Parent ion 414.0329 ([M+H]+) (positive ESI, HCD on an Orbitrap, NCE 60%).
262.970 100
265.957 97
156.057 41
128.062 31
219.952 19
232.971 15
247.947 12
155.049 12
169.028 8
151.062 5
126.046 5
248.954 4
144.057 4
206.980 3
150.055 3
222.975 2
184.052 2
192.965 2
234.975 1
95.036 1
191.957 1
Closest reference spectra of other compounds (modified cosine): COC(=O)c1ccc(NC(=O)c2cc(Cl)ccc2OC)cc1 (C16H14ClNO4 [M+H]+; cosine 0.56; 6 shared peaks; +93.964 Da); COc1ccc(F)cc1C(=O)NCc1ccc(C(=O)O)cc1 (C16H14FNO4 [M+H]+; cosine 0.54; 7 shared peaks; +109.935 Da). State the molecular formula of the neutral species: C20H16BrNO4. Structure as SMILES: COc1c(C(=O)Nc2ccc3c(c2)OCCO3)cc2ccccc2c1Br.
